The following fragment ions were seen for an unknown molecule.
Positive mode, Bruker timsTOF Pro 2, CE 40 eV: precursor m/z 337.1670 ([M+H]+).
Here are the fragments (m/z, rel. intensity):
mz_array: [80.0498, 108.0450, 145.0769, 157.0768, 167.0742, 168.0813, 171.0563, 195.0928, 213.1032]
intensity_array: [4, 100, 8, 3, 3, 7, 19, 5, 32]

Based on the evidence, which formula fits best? C19H20N4O2
Can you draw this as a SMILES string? C1(c2ccnn2-c2ccccc2)OCCC1NC(=O)c1cccn1C
